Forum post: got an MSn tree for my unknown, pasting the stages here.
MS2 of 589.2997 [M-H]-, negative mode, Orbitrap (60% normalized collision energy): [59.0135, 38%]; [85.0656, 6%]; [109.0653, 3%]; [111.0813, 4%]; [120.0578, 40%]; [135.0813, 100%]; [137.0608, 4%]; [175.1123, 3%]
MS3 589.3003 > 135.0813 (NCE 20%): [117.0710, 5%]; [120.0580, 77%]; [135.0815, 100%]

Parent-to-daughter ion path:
C32H45O10- -(C23H34O9)-> C9H11O-
- What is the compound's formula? C32H46O10
- Give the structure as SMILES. CC(O)(C(=O)C=CC(C)(C)OC(C)=O)C1C(O)CC2(C)C3CC=C(C(C)(C)C(=O)O)C(CC(=O)O)C3(C)C(=O)CC12C
